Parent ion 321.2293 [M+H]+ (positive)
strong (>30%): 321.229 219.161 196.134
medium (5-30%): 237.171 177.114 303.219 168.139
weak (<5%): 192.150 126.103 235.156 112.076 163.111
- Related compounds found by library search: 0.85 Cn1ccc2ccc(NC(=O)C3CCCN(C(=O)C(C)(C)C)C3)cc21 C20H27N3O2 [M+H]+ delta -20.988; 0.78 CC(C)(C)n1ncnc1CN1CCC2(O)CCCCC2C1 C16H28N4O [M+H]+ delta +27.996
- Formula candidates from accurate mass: C17H28N4O2 (+2.5 ppm), C17H36OS2 (+4.0 ppm), C16H32O6 (+6.7 ppm), C10H25FN10O (+7.3 ppm); 11 CHNOPSFCl formulas within 10 ppm
- Candidate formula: C17H28N4O2
- Which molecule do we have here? 1-(2,2-dimethylpropanoyl)-N-[1-(propan-2-yl)-1H-pyrazol-4-yl]piperidine-3-carboxamide
- Inferred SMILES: CC(C)n1cc(NC(=O)C2CCCN(C(=O)C(C)(C)C)C2)cn1
- Instrument: Bruker timsTOF Pro 2
- CE: 20 eV
- CCS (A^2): 181.3
